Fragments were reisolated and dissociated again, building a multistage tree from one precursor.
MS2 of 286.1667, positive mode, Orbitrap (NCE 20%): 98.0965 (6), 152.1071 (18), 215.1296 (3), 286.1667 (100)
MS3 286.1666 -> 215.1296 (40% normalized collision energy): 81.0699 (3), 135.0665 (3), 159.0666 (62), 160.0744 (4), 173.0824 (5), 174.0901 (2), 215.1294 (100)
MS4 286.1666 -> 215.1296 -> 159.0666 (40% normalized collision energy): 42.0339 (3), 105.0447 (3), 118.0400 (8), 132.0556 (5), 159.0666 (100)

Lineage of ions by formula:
C15H20N5O+ -(C3H5NO)-> C12H15N4+ -(C4H8)-> C8H7N4+
- Note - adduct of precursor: [M+H]+
- From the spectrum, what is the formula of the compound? C15H19N5O
- Molecular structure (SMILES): C=CC(=O)N1CC(Nc2ncnc3[nH]ccc23)CCC1C
